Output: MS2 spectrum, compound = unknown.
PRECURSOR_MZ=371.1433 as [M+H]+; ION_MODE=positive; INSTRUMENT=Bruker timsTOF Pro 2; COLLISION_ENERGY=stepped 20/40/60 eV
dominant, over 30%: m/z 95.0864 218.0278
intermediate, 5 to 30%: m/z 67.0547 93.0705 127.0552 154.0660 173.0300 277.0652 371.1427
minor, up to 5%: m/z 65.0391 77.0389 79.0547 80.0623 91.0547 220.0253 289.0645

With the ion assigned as [M+H]+, the free molecule has mass 371.1433 - 1.0073 = 370.1360.
10 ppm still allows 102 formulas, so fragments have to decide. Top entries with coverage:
C17H23FN2O4S -0.6 ppm, 99%
C14H21F3N2O6 +2.3 ppm, 100%
C20H22N2O3S +2.5 ppm, 100%
C12H18N8O6 +3.0 ppm, 99%
C10H20F2N8O3S +3.5 ppm, 100%
Coverage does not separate C20H22N2O3S from C14H21F3N2O6; the formula is C20H22N2O3S (+2.5 ppm, RDBE 11).
Fragment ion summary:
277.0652 C13H13N2O3S+, loss of C7H10
218.0278 C11H8NO2S+, loss of C9H15NO
154.0660 C11H8N+, loss of C9H15NO3S
127.0552 C10H7+, loss of C10H16N2O3S
95.0864 C7H11+, loss of C13H12N2O3S
93.0705 C7H9+, loss of C13H14N2O3S
67.0547 C5H7+, loss of C15H16N2O3S
Possible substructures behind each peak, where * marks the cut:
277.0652 *N(C)C(=O)CN1c2cccc3cccc(c23)S1(=O)=O
218.0278 *CN1c2cccc3cccc(c23)S1(=O)=O
127.0552 *c1cccc2cccc(*)c12
95.0864 *C(C1CC1)C1CC1
Formula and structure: C20H22N2O3S; CN(C(=O)CN1c2cccc3cccc(c23)S1(=O)=O)C(C1CC1)C1CC1
